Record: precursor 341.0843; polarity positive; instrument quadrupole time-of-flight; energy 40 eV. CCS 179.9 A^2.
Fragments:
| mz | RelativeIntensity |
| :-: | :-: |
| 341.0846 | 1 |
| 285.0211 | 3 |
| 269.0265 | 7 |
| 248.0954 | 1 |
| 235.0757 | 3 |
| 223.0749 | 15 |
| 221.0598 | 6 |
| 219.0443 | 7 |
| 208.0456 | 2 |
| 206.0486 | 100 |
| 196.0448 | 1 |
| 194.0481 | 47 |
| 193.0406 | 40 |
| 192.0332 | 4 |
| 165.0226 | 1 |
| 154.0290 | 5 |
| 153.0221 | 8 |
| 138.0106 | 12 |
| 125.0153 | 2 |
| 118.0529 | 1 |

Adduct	[M+H]+
Formula	C14H17ClN4O2S
Smiles	C=CCCS(=O)(=O)NCCc1nc(-c2ccc(Cl)cc2)n[nH]1
